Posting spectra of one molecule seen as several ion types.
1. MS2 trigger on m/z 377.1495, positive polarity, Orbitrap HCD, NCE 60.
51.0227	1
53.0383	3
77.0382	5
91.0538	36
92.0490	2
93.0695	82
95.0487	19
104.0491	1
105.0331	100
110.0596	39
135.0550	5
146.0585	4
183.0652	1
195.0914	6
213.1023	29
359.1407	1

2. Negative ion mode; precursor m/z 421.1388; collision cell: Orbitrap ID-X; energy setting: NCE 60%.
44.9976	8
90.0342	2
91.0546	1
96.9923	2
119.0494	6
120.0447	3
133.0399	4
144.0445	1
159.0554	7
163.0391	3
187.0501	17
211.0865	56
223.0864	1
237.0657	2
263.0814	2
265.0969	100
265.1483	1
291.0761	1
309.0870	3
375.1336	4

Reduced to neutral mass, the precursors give 376.1422 from 377.1495 as [M+H]+, 376.1406 from 421.1388 as [M+HCOO]-.
Question: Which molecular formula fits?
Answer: C22H20N2O4
Question: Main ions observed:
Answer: from the [M+HCOO]- precursor, 265.0969 C16H13N2O2-, 211.0865 C13H11N2O-, 159.0554 C9H7N2O-, 119.0494 C8H7O-, 44.9976 CHO2-
Question: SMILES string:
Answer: O=C(Nc1cccc(NC(=O)C2C3CC4OC(=O)C2C4C3)c1)c1ccccc1
Question: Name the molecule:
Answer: 2-oxo-N-{3-[(phenylcarbonyl)amino]phenyl}hexahydro-2H-3,5-methanocyclopenta[b]furan-7-carboxamide
